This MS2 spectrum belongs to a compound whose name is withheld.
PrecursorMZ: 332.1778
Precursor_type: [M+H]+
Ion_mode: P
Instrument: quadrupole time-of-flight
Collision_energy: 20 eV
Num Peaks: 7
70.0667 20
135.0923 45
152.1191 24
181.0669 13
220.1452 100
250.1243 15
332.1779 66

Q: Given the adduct [M+H]+, what is the neutral mass? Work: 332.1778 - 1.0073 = 331.1705 Da.
formula_candidates=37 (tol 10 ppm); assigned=C18H22FN3O2; error=+2.8 ppm; rdbe=9
Product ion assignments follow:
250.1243 C14H17FNO2+, loss of C4H6N2
181.0669 C10H10FO2+, loss of C8H13N3
70.0667 C4H8N+, loss of C14H15FN2O2; pyrrolinium (proline/pyrrolidine immonium)
Matched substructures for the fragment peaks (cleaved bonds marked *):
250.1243 *C1CCCN1C(=O)CCCOc1cccc(F)c1
181.0669 *C(=O)CCCOc1cccc(F)c1
70.0667 *C1CCCN1*
These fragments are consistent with 4-(3-fluorophenoxy)-1-[2-(1-methyl-1H-pyrazol-4-yl)pyrrolidin-1-yl]butan-1-one, C18H22FN3O2 (Cn1cc(C2CCCN2C(=O)CCCOc2cccc(F)c2)cn1).
